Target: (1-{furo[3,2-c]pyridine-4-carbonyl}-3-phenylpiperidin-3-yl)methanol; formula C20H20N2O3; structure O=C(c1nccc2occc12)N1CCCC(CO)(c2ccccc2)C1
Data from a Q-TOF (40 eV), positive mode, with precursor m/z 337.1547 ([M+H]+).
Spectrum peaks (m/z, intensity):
  82.0652,3 (C5H8N+)
  90.0343,2 (C6H4N+)
  91.0545,21 (C7H7+)
  105.0705,2 (C8H9+)
  118.0292,100 (C7H4NO+)
  129.0704,8 (C10H9+)
  146.0243,22 (C8H4NO2+)
  172.1124,2 (C12H14N+)
  174.1279,4 (C12H16N+)
  175.0511,4 (C9H7N2O2+)
  228.0901,2 (C13H12N2O2+)
  319.1444,3 (C20H19N2O2+)
